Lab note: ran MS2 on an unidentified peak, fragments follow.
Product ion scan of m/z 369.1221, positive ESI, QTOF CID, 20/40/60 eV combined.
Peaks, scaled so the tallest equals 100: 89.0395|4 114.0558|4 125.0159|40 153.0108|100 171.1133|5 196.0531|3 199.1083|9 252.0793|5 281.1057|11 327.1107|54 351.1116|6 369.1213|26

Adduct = [M+H]+
Formula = C17H21ClN2O5
Smiles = O=C(C)N(CC(=O)O)CC1CN(C(=O)c2ccc(Cl)c(C)c2)CCO1
